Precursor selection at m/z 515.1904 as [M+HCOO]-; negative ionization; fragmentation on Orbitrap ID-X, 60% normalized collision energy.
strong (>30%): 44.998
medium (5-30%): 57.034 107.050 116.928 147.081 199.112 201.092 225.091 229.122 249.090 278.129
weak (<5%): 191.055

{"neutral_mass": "470.1941", "precursor_ion": "C27H31O10-", "fragments": "229.122 C15H17O2-; 199.112 C14H15O-; 44.998 CHO2-", "formula": "C26H30O8", "rdbe": "12", "class": "Triterpenoids", "np_class": "Terpenoids / Triterpenoids / Limonoids", "groups": "lactone; ketone; furan; epoxide", "name": "Limonin", "smiles": "CC1(C)OC2CC(=O)OCC23C1CC(=O)C1(C)C3CCC2(C)C(c3ccoc3)OC(=O)C3OC321", "reported_from": "Citrus reticulata, Citrus medica, among others"}
